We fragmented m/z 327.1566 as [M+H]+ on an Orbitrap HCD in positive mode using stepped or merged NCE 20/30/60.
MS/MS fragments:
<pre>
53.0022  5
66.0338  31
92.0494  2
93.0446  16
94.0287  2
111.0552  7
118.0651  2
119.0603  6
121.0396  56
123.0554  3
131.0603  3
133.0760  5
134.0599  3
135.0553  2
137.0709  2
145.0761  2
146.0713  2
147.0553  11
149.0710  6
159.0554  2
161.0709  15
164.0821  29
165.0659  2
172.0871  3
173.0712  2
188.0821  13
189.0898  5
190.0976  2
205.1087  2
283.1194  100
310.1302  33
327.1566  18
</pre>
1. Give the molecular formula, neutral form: C16H18N6O2
2. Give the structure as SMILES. Cc1ncncc1C(=O)N1CCN(c2ncccc2C(N)=O)CC1
